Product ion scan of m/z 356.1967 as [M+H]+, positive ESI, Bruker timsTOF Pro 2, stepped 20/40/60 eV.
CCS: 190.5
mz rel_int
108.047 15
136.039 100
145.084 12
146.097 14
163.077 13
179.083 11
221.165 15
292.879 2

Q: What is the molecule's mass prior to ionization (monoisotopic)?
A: 355.1896
Q: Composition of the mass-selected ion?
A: C20H26N3O3+
Q: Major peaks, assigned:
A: 221.165 C13H21N2O+; 179.083 C9H11N2O2+; 146.097 C10H12N+; 136.039 C7H6NO2+; 108.047 C6H6NO+
Q: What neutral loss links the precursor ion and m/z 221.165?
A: C7H5NO2
Q: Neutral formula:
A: C20H25N3O3
Q: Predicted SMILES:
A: c1cc(C(=O)N(C)CC2OCCN(C)C2c2ccccc2)c(=O)[nH]c1C
